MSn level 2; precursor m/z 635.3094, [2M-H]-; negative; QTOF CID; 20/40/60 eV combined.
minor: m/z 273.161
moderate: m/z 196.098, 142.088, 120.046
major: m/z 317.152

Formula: C17H22N2O4
Fragments: 317.152 C17H21N2O4-; 196.098 C10H14NO3-; 142.088 C7H12NO2-
Groups: carboxylic acid, amide, benzene ring
Smiles: O=C(CCNC(=O)c1ccccc1)NC1(C(=O)O)CCCCC1
